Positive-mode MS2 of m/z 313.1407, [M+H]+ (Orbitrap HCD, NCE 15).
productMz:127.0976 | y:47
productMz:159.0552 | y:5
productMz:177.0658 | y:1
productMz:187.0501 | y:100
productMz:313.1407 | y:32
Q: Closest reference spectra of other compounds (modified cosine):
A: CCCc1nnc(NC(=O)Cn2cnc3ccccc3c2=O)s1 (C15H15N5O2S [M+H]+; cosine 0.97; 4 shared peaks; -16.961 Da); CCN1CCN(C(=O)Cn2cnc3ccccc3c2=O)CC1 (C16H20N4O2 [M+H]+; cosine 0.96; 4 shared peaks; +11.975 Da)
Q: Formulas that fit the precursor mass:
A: C15H16N6O2 (-0.2 ppm), C12H17FN6O3 (-3.8 ppm), C14H20F4O3 (-4.6 ppm); 23 CHNOPSFCl formulas within 5 ppm
Q: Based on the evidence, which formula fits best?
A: C15H16N6O2
Q: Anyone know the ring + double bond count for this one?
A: 11
Q: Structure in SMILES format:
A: CC(C)c1nc(NC(=O)Cn2cnc3ccccc3c2=O)n[nH]1
Q: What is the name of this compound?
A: N-(5-isopropyl-1H-1,2,4-triazol-3-yl)-2-(4-oxo-3(4H)-quinazolinyl)acetamide
